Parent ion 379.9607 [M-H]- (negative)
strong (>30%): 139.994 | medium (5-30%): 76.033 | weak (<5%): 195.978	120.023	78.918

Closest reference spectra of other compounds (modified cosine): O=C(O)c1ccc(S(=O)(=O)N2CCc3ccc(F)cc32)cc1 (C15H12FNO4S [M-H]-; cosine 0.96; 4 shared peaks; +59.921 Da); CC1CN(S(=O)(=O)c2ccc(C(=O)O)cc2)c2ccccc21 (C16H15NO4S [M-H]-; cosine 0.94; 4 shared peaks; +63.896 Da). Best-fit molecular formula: C15H12BrNO4S. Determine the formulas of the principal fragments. 195.978 C8H7BrN-; 139.994 C6H4O2S-; 120.023 C7H4O2-; 76.033 C6H4-. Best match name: 4-[(5-bromo-2,3-dihydro-1H-indol-1-yl)sulfonyl]benzoic acid. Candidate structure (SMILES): O=C(O)c1ccc(S(=O)(=O)N2CCc3cc(Br)ccc32)cc1. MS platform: Bruker timsTOF Pro 2. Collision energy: 40 eV. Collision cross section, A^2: 181.5.
